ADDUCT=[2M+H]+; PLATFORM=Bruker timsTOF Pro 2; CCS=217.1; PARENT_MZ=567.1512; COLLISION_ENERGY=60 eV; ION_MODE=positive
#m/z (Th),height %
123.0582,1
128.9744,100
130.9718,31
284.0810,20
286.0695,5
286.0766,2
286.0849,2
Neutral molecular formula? C12H14ClN3O3
Exercise: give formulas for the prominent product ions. 128.9744 C5H2ClO2+
Enter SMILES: CN1C(=O)NC2CN(C(=O)c3ccoc3Cl)CCC21
